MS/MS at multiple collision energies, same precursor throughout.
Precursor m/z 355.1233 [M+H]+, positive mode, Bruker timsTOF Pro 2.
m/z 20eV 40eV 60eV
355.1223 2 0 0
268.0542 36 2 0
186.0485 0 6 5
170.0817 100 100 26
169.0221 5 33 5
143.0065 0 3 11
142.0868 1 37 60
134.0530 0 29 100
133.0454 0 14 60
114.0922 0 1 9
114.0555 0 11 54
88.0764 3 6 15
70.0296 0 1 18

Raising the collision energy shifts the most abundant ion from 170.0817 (C8H12NO3+) to 134.0530 (C9H7F+).
1. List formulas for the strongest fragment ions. 268.0542 C13H12ClFNO2+, 170.0817 C8H12NO3+, 169.0221 C9H7ClF+, 143.0065 C7H5ClF+, 142.0868 C7H12NO2+, 134.0530 C9H7F+, 133.0454 C9H6F+, 114.0555 C5H8NO2+
2. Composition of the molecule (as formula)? C17H20ClFN2O3
3. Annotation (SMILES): c1(Cl)cccc(F)c1C1CC1NC(=O)CCC(=O)N1CCOCC1
